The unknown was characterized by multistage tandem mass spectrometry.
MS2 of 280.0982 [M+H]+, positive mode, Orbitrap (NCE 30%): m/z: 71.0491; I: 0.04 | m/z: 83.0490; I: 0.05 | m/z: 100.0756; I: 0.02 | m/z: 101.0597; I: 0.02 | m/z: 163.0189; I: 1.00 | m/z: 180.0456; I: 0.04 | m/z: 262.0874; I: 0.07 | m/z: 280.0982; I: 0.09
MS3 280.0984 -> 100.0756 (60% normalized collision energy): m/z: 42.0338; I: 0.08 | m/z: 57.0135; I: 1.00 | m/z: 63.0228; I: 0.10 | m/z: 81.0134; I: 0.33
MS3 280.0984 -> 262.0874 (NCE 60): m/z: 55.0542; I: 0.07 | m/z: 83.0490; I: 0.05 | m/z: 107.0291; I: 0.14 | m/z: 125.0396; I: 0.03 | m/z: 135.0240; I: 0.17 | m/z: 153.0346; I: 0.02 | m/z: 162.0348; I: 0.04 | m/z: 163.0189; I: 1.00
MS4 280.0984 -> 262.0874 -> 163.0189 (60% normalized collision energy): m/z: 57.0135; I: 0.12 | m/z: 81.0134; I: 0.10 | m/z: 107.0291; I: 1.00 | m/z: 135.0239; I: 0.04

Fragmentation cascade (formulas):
C14H15FNO4+ -(C9H5FO3)-> C5H10NO+
C14H15FNO4+ -(H2O)-> C14H13FNO3+ -(C5H9NO)-> C9H4FO2+
Give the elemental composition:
C14H14FNO4
Candidate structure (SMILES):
O=C(NC1(CO)CCOC1)c1cc(F)cc2ccoc12
